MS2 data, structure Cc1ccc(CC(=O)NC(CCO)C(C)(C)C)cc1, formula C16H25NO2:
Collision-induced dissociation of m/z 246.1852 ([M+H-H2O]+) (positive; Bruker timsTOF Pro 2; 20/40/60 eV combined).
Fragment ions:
69.071:4[C5H9+] 77.039:7[C6H5+] 79.055:7[C6H7+] 86.097:39[C5H12N+] 103.054:4[C8H7+] 105.070:52[C8H9+] 150.093:4[C9H12NO+] 218.154:3[C14H20NO+] 246.186:100[C16H24NO+]
